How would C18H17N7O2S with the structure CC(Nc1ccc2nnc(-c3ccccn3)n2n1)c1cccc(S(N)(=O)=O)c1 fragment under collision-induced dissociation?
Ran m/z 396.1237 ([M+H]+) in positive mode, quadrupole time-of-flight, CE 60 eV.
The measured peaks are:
- MZ:77.039 | RelativeIntensity:22.7
- MZ:78.034 | RelativeIntensity:21.1
- MZ:103.055 | RelativeIntensity:68.7
- MZ:104.062 | RelativeIntensity:38.7
- MZ:105.045 | RelativeIntensity:46.1
- MZ:105.070 | RelativeIntensity:22.4
- MZ:186.079 | RelativeIntensity:11.7
- MZ:213.089 | RelativeIntensity:100.0
Collision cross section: 187.6
